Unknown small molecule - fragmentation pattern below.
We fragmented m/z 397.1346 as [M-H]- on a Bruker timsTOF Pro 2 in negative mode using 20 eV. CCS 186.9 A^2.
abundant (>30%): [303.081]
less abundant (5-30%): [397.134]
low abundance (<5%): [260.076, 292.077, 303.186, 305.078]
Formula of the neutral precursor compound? C20H22N4O3S. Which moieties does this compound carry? amide, sulfonamide, benzene ring, imidazole. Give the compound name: 5-(benzylsulfamoyl)-N-[1-(1H-imidazol-2-yl)ethyl]-2-methylbenzamide. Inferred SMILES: Cc1ccc(S(=O)(=O)NCc2ccccc2)cc1C(=O)NC(C)c1ncc[nH]1.
